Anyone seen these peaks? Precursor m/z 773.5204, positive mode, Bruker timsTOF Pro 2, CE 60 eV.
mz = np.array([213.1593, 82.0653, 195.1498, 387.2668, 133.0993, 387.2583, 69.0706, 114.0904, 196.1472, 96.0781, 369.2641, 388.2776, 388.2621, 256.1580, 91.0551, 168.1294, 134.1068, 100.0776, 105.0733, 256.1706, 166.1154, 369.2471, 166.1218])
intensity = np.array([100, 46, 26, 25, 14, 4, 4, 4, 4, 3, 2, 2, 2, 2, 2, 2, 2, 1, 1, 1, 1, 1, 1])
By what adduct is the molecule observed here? [2M+H]+. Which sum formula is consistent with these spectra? C23H34N2O3. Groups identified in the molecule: amide; alcohol; benzene ring; pyrrolidine. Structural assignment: CC(C)C(CC(=O)N1CCC(O)(CNC(=O)C2(C)CCC2)C1)c1ccccc1.
